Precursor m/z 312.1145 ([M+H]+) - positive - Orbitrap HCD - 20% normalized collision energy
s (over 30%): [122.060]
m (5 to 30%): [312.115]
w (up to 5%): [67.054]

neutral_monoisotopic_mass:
311.1070
Can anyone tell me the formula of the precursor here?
C17H15FN3O2+
Can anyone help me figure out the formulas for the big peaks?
122.060 C7H8NO+
The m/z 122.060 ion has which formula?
C7H8NO+
Determine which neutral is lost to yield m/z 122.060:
C10H7FN2O
Elemental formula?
C17H14FN3O2
What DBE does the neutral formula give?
12
Functional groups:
benzene ring, aryl fluoride
SMILES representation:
c1(Cn2nc(-c3ccccc3F)ccc2=O)ncc(C2CC2)o1
